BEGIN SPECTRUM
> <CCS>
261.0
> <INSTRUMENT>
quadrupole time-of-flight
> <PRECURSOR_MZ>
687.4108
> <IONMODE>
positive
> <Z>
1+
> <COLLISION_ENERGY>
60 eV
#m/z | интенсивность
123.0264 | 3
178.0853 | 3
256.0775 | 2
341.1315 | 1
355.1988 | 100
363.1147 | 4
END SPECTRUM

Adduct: [2M+Na]+
Formula: C19H28N2O3
Rdbe: 7
Smiles: COc1ccc(CNC(=O)CC2CCCCCC2)cc1NC(C)=O
Name: 2-cycloheptyl-N-[(3-acetamido-4-methoxyphenyl)methyl]acetamide
